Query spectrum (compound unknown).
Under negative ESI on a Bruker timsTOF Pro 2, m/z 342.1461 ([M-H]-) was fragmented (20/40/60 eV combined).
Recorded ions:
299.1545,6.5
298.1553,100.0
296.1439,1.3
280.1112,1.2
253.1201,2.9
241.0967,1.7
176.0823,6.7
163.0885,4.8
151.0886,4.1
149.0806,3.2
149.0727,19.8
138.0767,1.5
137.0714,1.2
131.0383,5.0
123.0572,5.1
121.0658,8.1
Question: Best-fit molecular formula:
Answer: C18H21N3O4
Question: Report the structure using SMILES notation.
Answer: COCc1ncc2c(n1)CCN(C(C(=O)O)c1cccc(OC)c1)C2
